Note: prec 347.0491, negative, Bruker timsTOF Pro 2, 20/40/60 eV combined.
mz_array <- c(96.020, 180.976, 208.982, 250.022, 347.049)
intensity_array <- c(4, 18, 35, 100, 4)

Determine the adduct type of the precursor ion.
[M-H]-
Elemental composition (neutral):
C14H13ClN6OS
Looking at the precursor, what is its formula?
C14H12ClN6OS-
Major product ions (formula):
250.022 C11H9ClN3S-, 96.020 C3H2N3O-
Assigned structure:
C=CCn1c(SCc2nc(=O)[nH][nH]2)nnc1-c1cccc(Cl)c1
